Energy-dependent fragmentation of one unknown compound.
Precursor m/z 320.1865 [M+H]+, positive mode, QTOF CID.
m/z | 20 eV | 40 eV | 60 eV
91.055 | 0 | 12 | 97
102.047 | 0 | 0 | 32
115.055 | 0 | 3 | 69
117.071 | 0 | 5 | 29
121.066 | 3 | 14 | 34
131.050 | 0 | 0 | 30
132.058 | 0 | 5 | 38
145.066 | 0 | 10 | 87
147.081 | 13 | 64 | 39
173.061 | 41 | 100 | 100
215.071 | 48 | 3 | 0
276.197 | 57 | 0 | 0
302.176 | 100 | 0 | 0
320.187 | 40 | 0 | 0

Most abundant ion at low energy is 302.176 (C18H24NO3+); at high energy it is 173.061 (C11H9O2+).
1. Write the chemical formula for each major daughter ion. 302.176 C18H24NO3+; 276.197 C17H26NO2+; 215.071 C13H11O3+; 173.061 C11H9O2+; 147.081 C10H11O+; 145.066 C10H9O+; 132.058 C9H8O+; 131.050 C9H7O+
2. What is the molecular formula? C18H25NO4
3. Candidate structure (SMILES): CC(C)(C)CN1C(=O)CCC(C(=O)O)C1c1ccc(OC)cc1
